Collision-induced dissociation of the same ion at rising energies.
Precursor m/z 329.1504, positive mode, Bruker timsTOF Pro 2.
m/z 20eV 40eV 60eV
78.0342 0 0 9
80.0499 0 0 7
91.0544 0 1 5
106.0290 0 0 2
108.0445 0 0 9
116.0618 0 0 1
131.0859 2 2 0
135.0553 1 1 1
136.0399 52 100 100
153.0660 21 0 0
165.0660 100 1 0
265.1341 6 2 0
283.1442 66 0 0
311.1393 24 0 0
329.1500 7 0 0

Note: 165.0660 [C8H9N2O2+] is the top peak at low CE, replaced by 136.0399 [C7H6NO2+] once the energy is high.
ADDUCT: [M+H]+
FORMULA: C18H20N2O4
SMILES: CCC(CNC(=O)c1cccn(C)c1=O)(C(=O)O)c1ccccc1
